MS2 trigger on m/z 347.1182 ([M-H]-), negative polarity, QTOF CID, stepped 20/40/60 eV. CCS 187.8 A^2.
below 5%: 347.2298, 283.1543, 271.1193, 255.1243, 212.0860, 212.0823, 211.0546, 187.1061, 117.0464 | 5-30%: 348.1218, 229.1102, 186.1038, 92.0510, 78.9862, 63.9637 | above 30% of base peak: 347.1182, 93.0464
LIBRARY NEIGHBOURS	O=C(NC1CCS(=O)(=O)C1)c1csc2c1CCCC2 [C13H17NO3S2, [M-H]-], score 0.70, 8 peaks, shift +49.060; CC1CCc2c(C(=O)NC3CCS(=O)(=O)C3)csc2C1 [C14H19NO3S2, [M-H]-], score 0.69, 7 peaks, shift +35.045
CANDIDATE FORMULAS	C16H20N4O3S (-0.4 ppm), C8H22ClFN8O2S (-1.2 ppm), C12H22ClN6O2P (+7.0 ppm); 87 CHNOPSFCl formulas within 10 ppm
FORMULA	C16H20N4O3S
FRAGMENTS	229.1102 C12H13N4O-, 186.1038 C11H12N3-, 92.0510 C6H6N-, 78.9862 CH3O2S-, 63.9637 O2S-
SMILES	N(C(=O)c1cnn(-c2ccccn2)c1C(C)C)C1CCS(=O)(=O)C1
